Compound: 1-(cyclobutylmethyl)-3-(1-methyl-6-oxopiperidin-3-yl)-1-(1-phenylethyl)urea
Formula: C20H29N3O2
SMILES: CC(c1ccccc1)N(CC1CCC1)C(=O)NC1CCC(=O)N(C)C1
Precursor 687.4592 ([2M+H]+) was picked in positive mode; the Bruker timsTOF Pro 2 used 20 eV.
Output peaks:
344.234 100 C20H30N3O2+
240.172 10 C12H22N3O2+
